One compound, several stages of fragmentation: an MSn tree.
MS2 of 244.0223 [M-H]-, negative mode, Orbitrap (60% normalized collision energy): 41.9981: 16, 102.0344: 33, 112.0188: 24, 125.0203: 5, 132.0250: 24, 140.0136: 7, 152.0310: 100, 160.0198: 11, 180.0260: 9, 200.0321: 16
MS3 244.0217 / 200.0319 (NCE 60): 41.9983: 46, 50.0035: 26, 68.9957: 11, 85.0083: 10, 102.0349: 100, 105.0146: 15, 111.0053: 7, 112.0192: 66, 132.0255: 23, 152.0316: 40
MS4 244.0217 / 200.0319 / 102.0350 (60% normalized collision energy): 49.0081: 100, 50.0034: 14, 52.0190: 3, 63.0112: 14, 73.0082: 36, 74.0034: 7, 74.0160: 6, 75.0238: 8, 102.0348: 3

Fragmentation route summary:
C10H5F3NO3-, minus CO2 gives C9H5F3NO-, minus C2HF3O gives C7H4N-
Question: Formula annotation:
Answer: C10H6F3NO3
Question: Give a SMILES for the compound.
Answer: n1c(C)cc(C(F)(F)F)c2cc(C(=O)O)oc12
